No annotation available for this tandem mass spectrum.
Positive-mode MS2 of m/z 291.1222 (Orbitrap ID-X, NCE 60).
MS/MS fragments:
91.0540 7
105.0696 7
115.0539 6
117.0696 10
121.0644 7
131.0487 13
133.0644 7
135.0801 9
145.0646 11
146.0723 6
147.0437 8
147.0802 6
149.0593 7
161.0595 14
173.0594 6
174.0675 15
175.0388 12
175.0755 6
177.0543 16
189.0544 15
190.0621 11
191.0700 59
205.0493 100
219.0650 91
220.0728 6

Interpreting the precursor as [M+H]+ gives M = 291.1222 - 1.0073, i.e. 290.1149 Da.
18 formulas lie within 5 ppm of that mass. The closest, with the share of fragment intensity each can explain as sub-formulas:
C14H20F2O2S -1.0 ppm, 83%
C16H18O5 -1.7 ppm, 100%
C7H20FN4O5P -2.1 ppm, 90%
C9H15FN6O4 +3.6 ppm, 93%
C7H17F3N6OS +4.3 ppm, 85%
Fragments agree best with C16H18O5, which has 8 rings plus double bonds and a -1.7 ppm error.
Main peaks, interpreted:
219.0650 C12H11O4+, loss of C4H8O
205.0493 C11H9O4+, loss of C5H10O
191.0700 C11H11O3+, loss of C5H8O2
189.0544 C11H9O3+, loss of C5H10O2
177.0543 C10H9O3+, loss of C6H10O2
174.0675 C11H10O2+, loss of C5H9O3
161.0595 C10H9O2+, loss of C6H10O3
Fragment-to-structure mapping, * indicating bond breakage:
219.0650 *Cc1c(OC)cc2oc(=O)ccc2c1OC
205.0493 *c1c(OC)cc2oc(=O)ccc2c1OC
Which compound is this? (-)-Toddanol, C16H18O5, SMILES C=C(C)C(O)Cc1c(OC)cc2oc(=O)ccc2c1OC.
Heads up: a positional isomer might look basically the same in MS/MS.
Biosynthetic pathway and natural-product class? Shikimates and Phenylpropanoids / Coumarins
Occurrence, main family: Rutaceae
